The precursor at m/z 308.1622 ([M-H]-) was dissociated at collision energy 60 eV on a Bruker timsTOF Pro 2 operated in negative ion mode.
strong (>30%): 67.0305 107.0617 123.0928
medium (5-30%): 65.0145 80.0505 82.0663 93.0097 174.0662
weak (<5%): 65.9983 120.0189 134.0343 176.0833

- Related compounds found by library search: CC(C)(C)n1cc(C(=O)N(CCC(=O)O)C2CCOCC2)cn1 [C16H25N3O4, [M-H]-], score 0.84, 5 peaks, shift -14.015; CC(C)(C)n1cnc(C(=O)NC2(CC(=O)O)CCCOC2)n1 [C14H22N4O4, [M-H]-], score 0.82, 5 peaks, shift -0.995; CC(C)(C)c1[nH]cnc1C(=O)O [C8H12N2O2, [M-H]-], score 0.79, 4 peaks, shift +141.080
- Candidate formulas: C8H20F5N7 (-1.8 ppm), C15H23N3O4 (+2.0 ppm), C14H28ClNO4 (-3.9 ppm), C16H24FN3S (+6.4 ppm), C10H21F2N7O2 (-9.7 ppm); 21 CHNOPSFCl formulas within 10 ppm
- Molecular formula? C15H23N3O4
- Assign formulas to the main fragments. 174.0662 C9H8N3O-, 123.0928 C7H11N2-, 107.0617 C6H7N2-, 93.0097 C4HN2O-, 82.0663 C5H8N-, 80.0505 C5H6N-, 67.0305 C3H3N2-, 65.0145 C3HN2-
- SMILES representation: COC1CC(CC(=O)O)N(C(=O)c2cnn(C(C)(C)C)c2)C1
- Which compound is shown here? 2-[1-(1-tert-butyl-1H-pyrazole-4-carbonyl)-4-methoxypyrrolidin-2-yl]acetic acid
